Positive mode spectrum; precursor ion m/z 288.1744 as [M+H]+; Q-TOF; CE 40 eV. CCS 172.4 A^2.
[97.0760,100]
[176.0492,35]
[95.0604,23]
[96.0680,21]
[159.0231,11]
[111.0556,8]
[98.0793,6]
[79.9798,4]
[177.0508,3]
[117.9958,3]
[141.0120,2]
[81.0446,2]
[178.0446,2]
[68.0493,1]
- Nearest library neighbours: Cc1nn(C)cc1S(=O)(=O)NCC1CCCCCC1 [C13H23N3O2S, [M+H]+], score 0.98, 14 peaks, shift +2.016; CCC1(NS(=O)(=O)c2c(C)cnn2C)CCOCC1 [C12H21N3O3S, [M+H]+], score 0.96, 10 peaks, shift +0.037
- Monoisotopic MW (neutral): 287.1667
- Candidate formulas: C13H22F5N (-0.4 ppm), C13H25N3O2S (+1.3 ppm), C18H22FNO (-4.9 ppm); 13 CHNOPSFCl formulas within 10 ppm
- Which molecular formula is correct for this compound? C13H25N3O2S
- Interpreted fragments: 97.0760 C5H9N2+; 96.0680 C5H8N2+; 95.0604 C5H7N2+
- SMILES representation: CCCCC(CCC)NS(=O)(=O)c1cn(C)nc1C
